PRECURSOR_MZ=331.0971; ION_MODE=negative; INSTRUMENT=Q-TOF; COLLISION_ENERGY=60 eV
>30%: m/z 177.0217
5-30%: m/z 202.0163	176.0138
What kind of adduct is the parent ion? [M-H]-
What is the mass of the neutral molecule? 332.1040
Candidate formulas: C13H26ClFO2S2 (-0.9 ppm), C16H17ClN4O2 (+1.1 ppm), C19H15F3O2 (+5.9 ppm); 82 CHNOPSFCl formulas within 10 ppm
Proposed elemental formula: C16H17ClN4O2
Exercise: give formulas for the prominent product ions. 202.0163 C10H5ClN3-; 177.0217 C9H6ClN2-
Please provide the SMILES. O=C(NC1CCCCNC1=O)c1c[nH]nc1-c1ccc(Cl)cc1
